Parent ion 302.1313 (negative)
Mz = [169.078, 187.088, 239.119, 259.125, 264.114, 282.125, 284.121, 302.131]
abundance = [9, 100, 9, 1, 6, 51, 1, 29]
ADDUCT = [M-H]-
NEUTRAL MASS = 303.1383
FORMULA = C16H18FN3O2
PRECURSOR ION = C16H17FN3O2-
SMILES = Cc1cc(C)c2cc(C(=O)N3CC(F)CC3C(N)=O)[nH]c2c1
INSTRUMENT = Bruker timsTOF Pro 2
COLLISION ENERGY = 20 eV
CCS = 172.1
